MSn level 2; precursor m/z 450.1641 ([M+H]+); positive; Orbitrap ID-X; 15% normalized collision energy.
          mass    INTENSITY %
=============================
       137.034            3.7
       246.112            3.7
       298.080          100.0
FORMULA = C22H22F3N3O4
FRAGMENTS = 298.080 C13H11F3N3O2+, 246.112 C14H16NO3+, 137.034 C6H5N2O2+
SMILES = O=C1NC(C)=C(C(=O)Nc2ccccc2C(F)(F)F)C(c2ccc(OCCOC)cc2)N1
